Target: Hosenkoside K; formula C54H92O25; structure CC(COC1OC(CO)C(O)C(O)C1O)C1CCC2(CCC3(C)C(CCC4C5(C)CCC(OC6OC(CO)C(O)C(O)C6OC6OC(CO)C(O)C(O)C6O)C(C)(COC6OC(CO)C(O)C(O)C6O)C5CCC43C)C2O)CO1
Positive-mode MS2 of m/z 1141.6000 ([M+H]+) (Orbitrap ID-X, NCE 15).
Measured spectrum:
m/e,Abund
475.378,100
457.367,75
439.357,42
399.325,37
637.430,26
325.112,20
189.163,16
251.200,14
427.357,14
177.163,10
315.268,10
297.257,7
145.049,5
149.132,4
441.370,4
457.293,3
